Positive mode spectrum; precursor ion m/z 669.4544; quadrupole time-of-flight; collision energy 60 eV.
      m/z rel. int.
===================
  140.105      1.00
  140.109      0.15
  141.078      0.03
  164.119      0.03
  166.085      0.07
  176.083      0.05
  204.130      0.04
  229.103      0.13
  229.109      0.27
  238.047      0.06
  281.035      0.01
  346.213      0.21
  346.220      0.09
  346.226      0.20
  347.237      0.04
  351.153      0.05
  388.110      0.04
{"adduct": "[2M+Na]+", "formula": "C16H29N5O2", "fragments": "229.109 C12H13N4O+; 176.083 C9H10N3O+; 166.085 C7H13NNaO2+; 140.109 C8H14NO+; 140.105 C6H15NNaO+", "smiles": "C(C)(C)(O)CN(CC)C(=O)NC1CCCN(c2cnn(C)c2)C1"}
